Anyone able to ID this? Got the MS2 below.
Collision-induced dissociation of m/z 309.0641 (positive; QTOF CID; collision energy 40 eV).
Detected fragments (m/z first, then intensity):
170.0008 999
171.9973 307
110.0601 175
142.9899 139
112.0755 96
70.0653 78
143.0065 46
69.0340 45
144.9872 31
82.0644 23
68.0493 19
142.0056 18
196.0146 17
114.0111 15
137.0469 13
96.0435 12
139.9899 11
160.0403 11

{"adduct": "[M+H]+", "formula": "C14H13ClN2O4", "smiles": "Cc1noc(C)c1CC(=O)Nc1cc2c(cc1Cl)OCO2", "name": "N-(6-chloro-1,3-dioxaindan-5-yl)-2-(3,5-dimethyl-1,2-oxazol-4-yl)acetamide"}
